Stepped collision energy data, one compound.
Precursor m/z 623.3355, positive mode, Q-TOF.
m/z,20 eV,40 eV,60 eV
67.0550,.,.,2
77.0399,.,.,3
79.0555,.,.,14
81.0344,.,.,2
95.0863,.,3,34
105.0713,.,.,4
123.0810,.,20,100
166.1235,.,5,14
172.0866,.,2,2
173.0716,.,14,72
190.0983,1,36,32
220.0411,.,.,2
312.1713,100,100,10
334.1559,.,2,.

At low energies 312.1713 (C18H22N3O2+) dominates the spectrum; 123.0810 (C8H11O+) does so at high energies.
1. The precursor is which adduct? [2M+H]+
2. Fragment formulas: 312.1713 C18H22N3O2+, 190.0983 C10H12N3O+, 173.0716 C10H9N2O+, 166.1235 C10H16NO+, 123.0810 C8H11O+, 95.0863 C7H11+, 79.0555 C6H7+
3. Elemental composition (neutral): C18H21N3O2
4. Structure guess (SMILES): O=C(NCCn1ncc2ccccc2c1=O)C1C2CCCCC21
